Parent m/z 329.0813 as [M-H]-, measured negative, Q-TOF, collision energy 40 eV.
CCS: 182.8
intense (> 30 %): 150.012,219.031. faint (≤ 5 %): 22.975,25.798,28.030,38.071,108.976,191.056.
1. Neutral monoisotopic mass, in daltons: 330.0884
2. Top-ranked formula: C16H15ClN4O2
3. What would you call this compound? 3-chloro-N-[(1S,2R,3R)-3-hydroxy-2-(1H-pyrazol-1-yl)cyclobutyl]-1H-indole-2-carboxamide
4. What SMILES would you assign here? O=C(NC1CC(O)C1n1cccn1)c1[nH]c2ccccc2c1Cl
